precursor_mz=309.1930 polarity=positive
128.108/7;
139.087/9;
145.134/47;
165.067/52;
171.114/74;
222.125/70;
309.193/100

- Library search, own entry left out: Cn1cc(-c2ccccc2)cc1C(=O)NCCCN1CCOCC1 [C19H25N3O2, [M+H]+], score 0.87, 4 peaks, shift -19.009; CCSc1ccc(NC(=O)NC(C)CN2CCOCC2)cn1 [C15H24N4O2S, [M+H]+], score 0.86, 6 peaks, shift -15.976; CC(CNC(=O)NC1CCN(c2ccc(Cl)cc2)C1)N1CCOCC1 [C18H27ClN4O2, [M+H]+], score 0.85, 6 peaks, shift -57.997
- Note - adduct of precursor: [M+H]+
- Mass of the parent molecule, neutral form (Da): 308.1848
- Neutral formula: C15H24N4O3
- Proposed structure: COc1ncc(C)cc1NC(=O)NCCCN1CCOCC1
- Instrument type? Bruker timsTOF Pro 2
- CE: 20 eV
- Collision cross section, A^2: 174.5
